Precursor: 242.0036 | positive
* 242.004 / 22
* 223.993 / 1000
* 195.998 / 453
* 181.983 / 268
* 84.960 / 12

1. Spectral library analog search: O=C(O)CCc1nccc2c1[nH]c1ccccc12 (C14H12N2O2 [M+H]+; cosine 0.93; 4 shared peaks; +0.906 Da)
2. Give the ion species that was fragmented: [M+H]+
3. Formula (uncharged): C10H8ClNO2S
4. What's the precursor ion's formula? C10H9ClNO2S+
5. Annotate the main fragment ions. 223.993 C10H7ClNOS+; 195.998 C9H7ClNS+; 181.983 C8H5ClNS+
6. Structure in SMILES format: O=C(O)CCc1nc2cc(Cl)ccc2s1
7. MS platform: Orbitrap ID-X
8. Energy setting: 30% (normalized)
